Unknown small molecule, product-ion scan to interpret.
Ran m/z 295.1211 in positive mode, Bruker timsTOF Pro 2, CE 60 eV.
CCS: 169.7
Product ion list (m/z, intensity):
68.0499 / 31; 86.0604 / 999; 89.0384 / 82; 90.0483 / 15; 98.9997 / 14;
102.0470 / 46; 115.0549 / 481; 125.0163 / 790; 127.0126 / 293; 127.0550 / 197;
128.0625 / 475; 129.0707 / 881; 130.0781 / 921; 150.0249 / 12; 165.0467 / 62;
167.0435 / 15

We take [M+H]+, so the intact neutral weighs 295.1211 - 1.0073 = 294.1138 Da.
Even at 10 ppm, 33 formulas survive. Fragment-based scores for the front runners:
C15H19ClN2O2 +1.1 ppm, 91%
C13H15FN4O3 +3.4 ppm, 78%
C8H16ClFN8O +6.3 ppm, 91%
C16H14N4O2 +7.3 ppm, 76%
Parsimony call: C15H19ClN2O2 (+1.1 ppm, RDBE 7) beats C8H16ClFN8O, which covers the fragments equally but needs more heteroatom kinds.
Here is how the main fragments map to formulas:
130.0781 C10H10+, loss of C5H10ClN2O2
129.0707 C10H9+, loss of C5H11ClN2O2
125.0163 C7H6Cl+, loss of C8H14N2O2; chlorobenzyl
115.0549 C9H7+, loss of C6H13ClN2O2
86.0604 C4H8NO+, loss of C11H12ClNO
Explained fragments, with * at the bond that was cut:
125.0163 *C(*)c1ccc(Cl)cc1
86.0604 *C1CNCCO1
The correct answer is 2-[2-(4-chlorophenyl)pyrrolidine-1-carbonyl]morpholine, C15H19ClN2O2, SMILES O=C(C1CNCCO1)N1CCCC1c1ccc(Cl)cc1.
